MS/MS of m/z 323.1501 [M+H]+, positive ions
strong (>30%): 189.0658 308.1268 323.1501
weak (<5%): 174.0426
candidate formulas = C10H19F5N4O2 (0.0 ppm), C18H18N4O2 (-0.5 ppm), C12H23ClF4N2O (-2.1 ppm), C15H19FN4O3 (-4.0 ppm); 21 CHNOPSFCl formulas within 5 ppm
formula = C18H18N4O2
precursor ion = C18H19N4O2+
smiles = COc1c2ccc(C(=O)N3CCCc4cnccc43)cc2nn1C
instrument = Orbitrap ID-X
collision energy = NCE 30
